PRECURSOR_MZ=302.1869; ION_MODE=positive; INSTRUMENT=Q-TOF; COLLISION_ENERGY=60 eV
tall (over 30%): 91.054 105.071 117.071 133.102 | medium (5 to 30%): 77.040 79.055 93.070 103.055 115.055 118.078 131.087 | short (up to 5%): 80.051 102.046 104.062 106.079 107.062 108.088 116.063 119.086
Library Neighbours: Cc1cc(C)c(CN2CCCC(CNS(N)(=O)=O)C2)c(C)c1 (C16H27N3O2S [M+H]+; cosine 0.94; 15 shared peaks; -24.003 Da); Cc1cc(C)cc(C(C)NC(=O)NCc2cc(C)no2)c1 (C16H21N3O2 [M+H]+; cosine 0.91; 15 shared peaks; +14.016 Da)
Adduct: [M+H]+
Candidate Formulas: C8H25FN7O2P (+1.6 ppm), C17H23N3O2 (+2.0 ppm), C14H27ClF3N (+4.0 ppm), C16H28ClNO2 (-4.1 ppm), C12H24ClN7 (+4.8 ppm); 14 CHNOPSFCl formulas within 10 ppm
Formula: C17H23N3O2
Fragments: 133.102 C10H13+, 118.078 C9H10+, 117.071 C9H9+, 115.055 C9H7+, 105.071 C8H9+, 103.055 C8H7+, 91.054 C7H7+, 77.040 C6H5+
Smiles: c1c(C)c(C)cc(C)c1CN1CCN2C(=O)C(=O)NCC2C1
